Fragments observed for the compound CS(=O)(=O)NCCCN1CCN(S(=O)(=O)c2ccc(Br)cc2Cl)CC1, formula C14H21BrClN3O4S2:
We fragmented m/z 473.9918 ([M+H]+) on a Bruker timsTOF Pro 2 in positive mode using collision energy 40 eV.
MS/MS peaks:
**LARGE** 99.092 [C5H11N2+] 179.085 [C6H15N2O2S+]
**MEDIUM** 84.081 [C5H10N+] 108.012 [C2H6NO2S+] 113.108 [C6H13N2+] 136.043 [C4H10NO2S+] 178.077 [C6H14N2O2S+] 473.994 [C14H22BrClN3O4S2+]
CCS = 196.9
